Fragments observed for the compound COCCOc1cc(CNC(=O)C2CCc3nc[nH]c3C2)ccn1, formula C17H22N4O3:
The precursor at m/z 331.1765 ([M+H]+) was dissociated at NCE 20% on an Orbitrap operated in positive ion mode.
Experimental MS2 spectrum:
273.135 14 C14H17N4O2+
331.177 100 C17H23N4O3+
